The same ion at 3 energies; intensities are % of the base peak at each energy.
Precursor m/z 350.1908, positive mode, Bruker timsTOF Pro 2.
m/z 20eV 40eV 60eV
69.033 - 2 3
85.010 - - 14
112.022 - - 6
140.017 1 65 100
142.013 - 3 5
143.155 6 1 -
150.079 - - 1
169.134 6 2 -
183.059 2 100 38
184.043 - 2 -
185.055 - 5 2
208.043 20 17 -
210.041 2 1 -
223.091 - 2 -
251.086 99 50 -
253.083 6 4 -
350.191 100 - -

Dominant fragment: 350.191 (C18H28N3O2S+) at low energy, 140.017 (C6H6NOS+) at high energy.
adduct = [M+H]+
fragments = 251.086 C12H15N2O2S+; 208.043 C10H10NO2S+; 183.059 C8H11N2OS+; 140.017 C6H6NOS+
formula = C18H27N3O2S
smiles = Cc1cc(NC(=O)C2CC2)sc1C(=O)NCCN(C(C)C)C1CC1
